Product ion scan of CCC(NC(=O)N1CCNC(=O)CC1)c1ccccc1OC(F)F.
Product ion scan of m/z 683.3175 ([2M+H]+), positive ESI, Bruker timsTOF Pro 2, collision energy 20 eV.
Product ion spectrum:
#m/z (Th)	Rel. Int. (%)	annotation
115.087	9	C5H11N2O+
158.093	27	C6H12N3O2+
302.150	3	C16H20N3O3+
342.163	100	C16H22F2N3O3+
CCS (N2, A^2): 239.0
